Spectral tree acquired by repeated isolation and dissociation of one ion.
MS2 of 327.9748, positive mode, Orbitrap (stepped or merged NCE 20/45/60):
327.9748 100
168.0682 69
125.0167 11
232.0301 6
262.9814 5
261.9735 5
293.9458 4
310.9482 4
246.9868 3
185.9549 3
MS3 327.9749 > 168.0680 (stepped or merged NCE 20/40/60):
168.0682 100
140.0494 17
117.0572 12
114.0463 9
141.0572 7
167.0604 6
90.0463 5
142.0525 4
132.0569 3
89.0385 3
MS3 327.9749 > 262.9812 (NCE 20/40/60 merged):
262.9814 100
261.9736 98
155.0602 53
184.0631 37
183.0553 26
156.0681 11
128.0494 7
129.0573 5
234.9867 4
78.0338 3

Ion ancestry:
C11H11BrN3O2S+ -(BrH3NO2S)-> C11H8N2+
adduct: [M+H]+
formula: C11H10BrN3O2S
name: 4-(3-bromoanilino)-3-pyridinesulfonamide
smiles: NS(=O)(=O)c1cnccc1Nc1cccc(Br)c1
